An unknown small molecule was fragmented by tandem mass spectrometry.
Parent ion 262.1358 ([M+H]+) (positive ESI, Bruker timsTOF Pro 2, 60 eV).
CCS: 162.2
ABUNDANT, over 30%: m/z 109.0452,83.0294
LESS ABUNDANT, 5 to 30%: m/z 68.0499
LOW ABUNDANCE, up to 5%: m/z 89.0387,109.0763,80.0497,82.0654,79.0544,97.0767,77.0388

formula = C14H16FN3O
smiles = Cc1cc(C)n(CC(=O)NCc2ccccc2F)n1
